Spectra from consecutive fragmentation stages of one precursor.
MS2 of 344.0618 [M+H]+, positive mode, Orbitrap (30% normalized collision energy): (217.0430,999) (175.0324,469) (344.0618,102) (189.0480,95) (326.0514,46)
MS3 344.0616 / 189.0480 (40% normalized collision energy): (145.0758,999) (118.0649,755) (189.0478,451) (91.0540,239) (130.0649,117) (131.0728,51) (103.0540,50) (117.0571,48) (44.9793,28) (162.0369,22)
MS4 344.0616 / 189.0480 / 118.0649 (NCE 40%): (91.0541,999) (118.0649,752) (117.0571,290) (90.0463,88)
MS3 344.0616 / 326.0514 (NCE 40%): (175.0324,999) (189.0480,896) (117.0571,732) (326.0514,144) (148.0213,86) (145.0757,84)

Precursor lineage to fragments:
C17H15ClN3OS+, minus C7H6ClNO gives C10H9N2S+, minus C2HNS gives C8H8N+
C17H15ClN3OS+, minus H2O gives C17H13ClN3S+
What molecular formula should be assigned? C17H14ClN3OS
Compound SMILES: O=C(CSc1ncc(-c2ccccc2)[nH]1)Nc1cccc(Cl)c1
